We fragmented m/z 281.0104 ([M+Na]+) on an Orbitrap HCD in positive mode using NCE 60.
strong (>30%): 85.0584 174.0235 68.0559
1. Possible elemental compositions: C11H6N4O2S (+0.1 ppm), C12H12Cl2O2 (-1.0 ppm), C5H12Cl2N6S (-3.6 ppm), C8H4F2N4O4 (+4.3 ppm), C5H9Cl2FN6O (+5.0 ppm); 17 CHNOPSFCl formulas within 5 ppm
2. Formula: C11H6N4O2S
3. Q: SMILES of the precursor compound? c1coc(-c2nn3c(-c4ccco4)nnc3s2)c1
